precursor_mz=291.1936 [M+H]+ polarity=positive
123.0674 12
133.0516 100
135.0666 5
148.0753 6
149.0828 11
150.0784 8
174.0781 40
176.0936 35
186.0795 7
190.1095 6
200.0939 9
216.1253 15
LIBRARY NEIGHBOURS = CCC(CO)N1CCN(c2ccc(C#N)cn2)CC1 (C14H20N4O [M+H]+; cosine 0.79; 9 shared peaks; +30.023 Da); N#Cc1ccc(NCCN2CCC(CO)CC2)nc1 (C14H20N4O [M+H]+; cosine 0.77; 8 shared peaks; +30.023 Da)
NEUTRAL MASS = 290.1855
FORMULA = C14H22N6O
GROUPS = methoxy, tertiary amine, piperazine, pyrazole, pyrimidine
NAME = 1-(2-methoxyethyl)-2-methyl-4-{1-methyl-1H-pyrazolo[3,4-d]pyrimidin-4-yl}piperazine
SMILES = COCCN1CCN(c2ncnc3c2cnn3C)CC1C
INSTRUMENT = Bruker timsTOF Pro 2
COLLISION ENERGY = 60 eV
CCS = 171.3
